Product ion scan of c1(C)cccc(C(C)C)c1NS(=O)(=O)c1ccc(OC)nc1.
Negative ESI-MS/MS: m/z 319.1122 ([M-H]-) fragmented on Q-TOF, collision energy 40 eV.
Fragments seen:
Masse 76.021, Int. 8.5 / Masse 93.023, Int. 32.1 / Masse 108.046, Int. 100.0 /
Masse 109.018, Int. 20.4 / Masse 156.984, Int. 31.7 / Masse 172.008, Int. 71.5 /
Masse 319.113, Int. 13.5
Ion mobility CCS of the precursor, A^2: 173.0
